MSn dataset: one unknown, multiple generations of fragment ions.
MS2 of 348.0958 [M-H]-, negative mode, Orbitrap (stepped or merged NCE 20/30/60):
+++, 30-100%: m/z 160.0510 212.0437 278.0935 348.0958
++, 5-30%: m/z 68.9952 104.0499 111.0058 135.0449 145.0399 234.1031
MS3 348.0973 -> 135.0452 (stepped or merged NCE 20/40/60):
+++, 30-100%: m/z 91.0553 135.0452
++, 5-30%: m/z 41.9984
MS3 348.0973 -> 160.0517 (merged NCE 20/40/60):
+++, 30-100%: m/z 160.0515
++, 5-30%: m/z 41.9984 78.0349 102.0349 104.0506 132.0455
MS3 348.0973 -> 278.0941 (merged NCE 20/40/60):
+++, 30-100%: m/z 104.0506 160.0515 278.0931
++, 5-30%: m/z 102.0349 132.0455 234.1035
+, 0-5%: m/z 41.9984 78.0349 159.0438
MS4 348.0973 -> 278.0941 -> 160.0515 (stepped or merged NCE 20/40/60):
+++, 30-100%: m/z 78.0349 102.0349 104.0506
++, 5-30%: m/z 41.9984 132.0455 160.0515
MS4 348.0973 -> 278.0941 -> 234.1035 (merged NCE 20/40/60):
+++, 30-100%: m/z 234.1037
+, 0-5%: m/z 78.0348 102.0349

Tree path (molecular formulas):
C17H13F3N3O2- -(C9H7F3O)-> C8H6N3O-
C17H13F3N3O2- -(CHF3)-> C16H12N3O2- -(C8H6O)-> C8H6N3O-
C17H13F3N3O2- -(CHF3)-> C16H12N3O2- -(CO2)-> C15H12N3-
What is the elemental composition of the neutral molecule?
C17H14F3N3O2
Suggested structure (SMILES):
Cc1cccc(C(=O)N2N=C(c3ccncc3)CC2(O)C(F)(F)F)c1
